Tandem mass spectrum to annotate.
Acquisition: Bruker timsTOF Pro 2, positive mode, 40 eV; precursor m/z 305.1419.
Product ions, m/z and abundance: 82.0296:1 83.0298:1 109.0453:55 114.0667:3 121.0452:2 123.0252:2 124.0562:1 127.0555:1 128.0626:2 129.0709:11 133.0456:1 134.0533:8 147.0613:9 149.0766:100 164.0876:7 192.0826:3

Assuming [M+H]+, subtracting the adduct gives 305.1419 - 1.0073 = 304.1346 Da for the neutral.
There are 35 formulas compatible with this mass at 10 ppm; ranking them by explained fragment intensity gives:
C15H17FN4O2 +3.5 ppm, 99%
C10H15F3N8 -8.4 ppm, 95%
C20H17FN2 -9.7 ppm, 95%
Formula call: C15H17FN4O2 | +3.5 ppm | RDBE 9
How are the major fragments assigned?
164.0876 C10H11FN+, loss of C5H7N3O2
149.0766 C10H10F+, loss of C5H8N4O2
147.0613 C10H8F+, loss of C5H10N4O2
134.0533 C9H7F+, loss of C6H11N4O2
109.0453 C7H6F+, loss of C8H12N4O2; fluorobenzyl
Parts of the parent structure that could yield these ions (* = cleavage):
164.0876 *N1CCCC1c1cccc(F)c1
149.0766 *CCCC(*)c1cccc(F)c1
147.0613 *CCCC(*)c1cccc(F)c1
134.0533 *CCC(*)c1cccc(F)c1
Output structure Cc1nonc1CNC(=O)N1CCCC1c1cccc(F)c1, formula C15H17FN4O2.
